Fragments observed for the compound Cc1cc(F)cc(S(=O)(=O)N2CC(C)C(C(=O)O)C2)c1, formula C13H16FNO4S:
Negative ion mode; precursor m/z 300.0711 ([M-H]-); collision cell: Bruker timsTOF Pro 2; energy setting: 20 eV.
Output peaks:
**> 30 %** 256.082 [C12H15FNO2S-]
**5–30 %** 300.072 [C13H15FNO4S-], 173.008 [C7H6FO2S-]
**≤ 5 %** 188.019 [C7H7FNO2S-]
